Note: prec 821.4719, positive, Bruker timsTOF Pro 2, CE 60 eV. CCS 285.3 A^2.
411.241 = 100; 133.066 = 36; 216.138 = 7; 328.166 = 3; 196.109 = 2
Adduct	[2M+H]+
Formula	C23H30N4O3
Precursor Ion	C46H61N8O6+
Groups	amide, alcohol, benzene ring, piperidine
Smiles	Cc1cccc(C(=O)N2CCCC(n3ncc(N4CCC(O)CC4)cc3=O)C2)c1C
